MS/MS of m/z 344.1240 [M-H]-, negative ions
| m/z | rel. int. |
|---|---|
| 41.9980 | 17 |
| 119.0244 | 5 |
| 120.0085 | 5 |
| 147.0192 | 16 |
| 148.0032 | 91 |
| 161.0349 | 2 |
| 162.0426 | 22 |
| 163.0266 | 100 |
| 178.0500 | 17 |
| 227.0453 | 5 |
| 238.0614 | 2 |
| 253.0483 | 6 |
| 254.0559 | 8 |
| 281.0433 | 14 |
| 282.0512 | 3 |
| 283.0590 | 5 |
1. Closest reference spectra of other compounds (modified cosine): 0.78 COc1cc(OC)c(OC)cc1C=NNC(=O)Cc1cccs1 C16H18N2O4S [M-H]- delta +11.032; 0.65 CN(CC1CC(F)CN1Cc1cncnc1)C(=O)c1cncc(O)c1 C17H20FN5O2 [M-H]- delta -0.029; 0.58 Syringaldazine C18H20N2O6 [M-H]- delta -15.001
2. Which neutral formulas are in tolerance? C16H22F2NO3P (+2.1 ppm), C17H19N3O5 (-3.5 ppm), C20H21ClFNO (+4.9 ppm); 33 CHNOPSFCl formulas within 5 ppm
3. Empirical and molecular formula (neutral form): C17H19N3O5
4. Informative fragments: 41.9980 = cyanate
5. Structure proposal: COc1cc(OC)c(OC)cc1C=NNC(=O)c1ccc(=O)n(C)c1
6. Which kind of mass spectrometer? Orbitrap ID-X
7. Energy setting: NCE 60
